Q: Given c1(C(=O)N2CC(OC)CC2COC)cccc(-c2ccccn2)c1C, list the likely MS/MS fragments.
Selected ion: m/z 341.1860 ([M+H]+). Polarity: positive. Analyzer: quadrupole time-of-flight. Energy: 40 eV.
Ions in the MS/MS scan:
strong (>30%): 196.076
medium (5-30%): 167.073 168.081
